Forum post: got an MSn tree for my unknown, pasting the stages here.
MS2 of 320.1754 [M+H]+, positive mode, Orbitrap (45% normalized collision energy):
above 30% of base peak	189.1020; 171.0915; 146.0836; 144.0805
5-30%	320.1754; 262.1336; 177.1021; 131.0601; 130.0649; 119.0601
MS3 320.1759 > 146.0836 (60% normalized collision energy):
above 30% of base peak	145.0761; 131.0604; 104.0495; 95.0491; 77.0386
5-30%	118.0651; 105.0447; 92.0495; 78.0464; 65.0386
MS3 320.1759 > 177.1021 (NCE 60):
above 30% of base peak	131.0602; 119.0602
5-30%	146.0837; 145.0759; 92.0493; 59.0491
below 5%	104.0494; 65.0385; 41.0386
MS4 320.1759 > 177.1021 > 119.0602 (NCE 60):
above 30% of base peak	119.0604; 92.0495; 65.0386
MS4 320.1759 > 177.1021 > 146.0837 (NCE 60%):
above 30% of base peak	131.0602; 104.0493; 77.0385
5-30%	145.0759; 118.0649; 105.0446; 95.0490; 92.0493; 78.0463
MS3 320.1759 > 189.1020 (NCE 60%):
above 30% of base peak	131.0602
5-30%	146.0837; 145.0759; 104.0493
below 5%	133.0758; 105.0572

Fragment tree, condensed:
C20H22N3O+ -(C11H12NO)-> C9H10N2+
C20H22N3O+ -(C10H9N)-> C10H13N2O+ -(C3H6O)-> C7H7N2+
C20H22N3O+ -(C10H9N)-> C10H13N2O+ -(CH3O)-> C9H10N2+
C20H22N3O+ -(C9H9N)-> C11H13N2O+
{"formula": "C20H21N3O", "smiles": "Cc1[nH]c2ccccc2c1Cc1nc2ccccc2n1CC(C)O"}
